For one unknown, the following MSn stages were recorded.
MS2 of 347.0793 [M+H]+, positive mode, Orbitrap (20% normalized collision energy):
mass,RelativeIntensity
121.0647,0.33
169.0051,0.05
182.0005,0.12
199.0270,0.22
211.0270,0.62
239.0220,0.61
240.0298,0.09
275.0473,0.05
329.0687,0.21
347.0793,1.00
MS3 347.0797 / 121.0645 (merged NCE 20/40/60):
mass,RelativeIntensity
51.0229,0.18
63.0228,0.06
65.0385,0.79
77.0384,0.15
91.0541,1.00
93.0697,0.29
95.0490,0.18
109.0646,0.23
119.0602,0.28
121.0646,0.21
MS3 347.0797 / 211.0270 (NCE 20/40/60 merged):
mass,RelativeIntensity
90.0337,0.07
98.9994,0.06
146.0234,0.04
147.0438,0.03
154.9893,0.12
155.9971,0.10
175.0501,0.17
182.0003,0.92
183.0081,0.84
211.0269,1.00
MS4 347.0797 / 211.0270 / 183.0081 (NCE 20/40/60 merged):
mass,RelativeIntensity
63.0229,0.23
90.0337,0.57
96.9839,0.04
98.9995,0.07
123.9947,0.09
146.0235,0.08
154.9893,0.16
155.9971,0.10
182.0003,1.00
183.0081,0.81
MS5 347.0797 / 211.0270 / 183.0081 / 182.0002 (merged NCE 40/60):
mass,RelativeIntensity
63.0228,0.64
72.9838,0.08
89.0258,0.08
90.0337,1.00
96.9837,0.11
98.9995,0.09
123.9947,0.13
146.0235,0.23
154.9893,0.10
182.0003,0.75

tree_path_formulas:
C17H16ClN2O4+, minus C9H7ClN2O3 gives C8H9O+
C17H16ClN2O4+, minus C8H8O2 gives C9H8ClN2O2+, minus CH2N gives C8H6ClNO2+, minus H gives C8H5ClNO2+
Molecular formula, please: C17H15ClN2O4. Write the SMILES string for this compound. Cc1ccc(OCC(=O)NN=Cc2cc3c(cc2Cl)OCO3)cc1.
